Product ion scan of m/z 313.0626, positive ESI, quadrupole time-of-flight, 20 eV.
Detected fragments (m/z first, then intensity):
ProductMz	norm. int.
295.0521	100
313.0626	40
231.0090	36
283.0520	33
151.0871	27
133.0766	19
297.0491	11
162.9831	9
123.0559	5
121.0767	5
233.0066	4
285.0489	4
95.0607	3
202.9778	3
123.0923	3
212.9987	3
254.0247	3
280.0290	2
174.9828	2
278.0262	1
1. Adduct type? [M+H]+
2. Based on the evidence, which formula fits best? C13H14Cl2N4O
3. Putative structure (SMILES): c1c(C2OCCC2Nc2ncc(Cl)cc2Cl)cnn1C
